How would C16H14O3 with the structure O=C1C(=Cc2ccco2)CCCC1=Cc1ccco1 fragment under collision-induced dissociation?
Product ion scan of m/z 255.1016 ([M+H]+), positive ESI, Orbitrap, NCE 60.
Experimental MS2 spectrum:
abundant | 165.0700 / 129.0697 / 128.0619 / 115.0541 / 95.0489 / 91.0540 / 81.0332 / 79.0539
